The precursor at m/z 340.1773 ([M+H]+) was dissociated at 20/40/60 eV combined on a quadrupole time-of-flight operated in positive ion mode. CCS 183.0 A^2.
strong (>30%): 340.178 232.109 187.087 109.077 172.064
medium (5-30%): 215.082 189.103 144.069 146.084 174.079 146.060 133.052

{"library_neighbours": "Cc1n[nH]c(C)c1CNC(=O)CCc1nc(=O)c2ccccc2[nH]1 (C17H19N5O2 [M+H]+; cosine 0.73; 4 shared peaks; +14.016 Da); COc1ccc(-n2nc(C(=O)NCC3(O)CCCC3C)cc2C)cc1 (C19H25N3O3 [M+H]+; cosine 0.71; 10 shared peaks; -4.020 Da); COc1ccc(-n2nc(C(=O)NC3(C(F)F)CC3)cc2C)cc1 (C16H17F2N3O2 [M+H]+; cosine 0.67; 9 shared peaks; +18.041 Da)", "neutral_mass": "339.1695", "formula": "C18H21N5O2", "groups": "amide; methoxy; benzene ring; pyrazole", "smiles": "n1(-c2ccc(OC)cc2)nc(C(=O)NC(C)c2cnn(C)c2)cc1C"}
